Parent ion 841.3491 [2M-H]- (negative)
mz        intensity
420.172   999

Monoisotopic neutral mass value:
421.1784
What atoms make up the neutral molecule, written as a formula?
C19H27N5O4S
Which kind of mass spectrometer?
Bruker timsTOF Pro 2
Collision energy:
20 eV
CCS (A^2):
277.9
